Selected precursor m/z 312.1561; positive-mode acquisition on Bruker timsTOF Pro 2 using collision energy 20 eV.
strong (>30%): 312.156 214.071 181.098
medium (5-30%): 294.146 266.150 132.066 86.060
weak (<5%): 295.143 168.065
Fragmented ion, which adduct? [M+H]+. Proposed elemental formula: C14H21N3O5. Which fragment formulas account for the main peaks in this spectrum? 294.146 C14H20N3O4+; 181.098 C9H13N2O2+; 86.060 C4H8NO+. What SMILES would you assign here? CC(C)(C)c1noc(CCC(=O)N2CCOCC2C(=O)O)n1.
